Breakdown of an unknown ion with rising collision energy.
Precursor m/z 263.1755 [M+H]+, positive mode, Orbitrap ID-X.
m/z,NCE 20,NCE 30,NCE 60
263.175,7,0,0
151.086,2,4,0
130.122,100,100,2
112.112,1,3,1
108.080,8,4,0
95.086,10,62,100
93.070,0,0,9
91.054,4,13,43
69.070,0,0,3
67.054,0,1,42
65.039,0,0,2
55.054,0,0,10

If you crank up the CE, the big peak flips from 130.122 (C7H16NO+) to 95.086 (C7H11+).
{"fragments": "130.122 C7H16NO+, 95.086 C7H11+, 91.054 C7H7+, 67.054 C5H7+", "formula": "C15H22N2O2", "smiles": "c1ccccc1CNC(=O)NC1CCCCC1CO"}
